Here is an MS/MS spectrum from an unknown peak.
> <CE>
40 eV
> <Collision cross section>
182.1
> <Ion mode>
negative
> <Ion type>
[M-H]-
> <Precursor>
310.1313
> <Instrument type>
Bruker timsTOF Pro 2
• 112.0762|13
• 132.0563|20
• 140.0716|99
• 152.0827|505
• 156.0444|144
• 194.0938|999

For [M-H]- the neutral molecule weighs 310.1313 + 1.0073 = 311.1386.
27 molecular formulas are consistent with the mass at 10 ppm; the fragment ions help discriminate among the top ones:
C16H17N5O2 +1.1 ppm, 100%
C13H18FN5O3 -2.5 ppm, 100%
C11H18ClN9 +3.9 ppm, 100%
C14H22N3O3P -4.2 ppm, 100%
C13H21N5O2S -9.7 ppm, 100%
Product-ion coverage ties C16H17N5O2 with C11H18ClN9; formula assigned as C16H17N5O2 (+1.1 ppm, RDBE 11).
Interpreting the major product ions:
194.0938 C9H12N3O2-, loss of C7H4N2
152.0827 C7H10N3O-, loss of C9H6N2O
Proposed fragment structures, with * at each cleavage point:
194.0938 *c1noc(C2(C)CCN(C(C)=O)C2)n1
152.0827 *c1noc(C2(C)CCN(*)C2)n1
It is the C16H17N5O2 compound drawn as CC(=O)N1CCC(C)(c2nc(-c3nccc4[nH]ccc34)no2)C1.
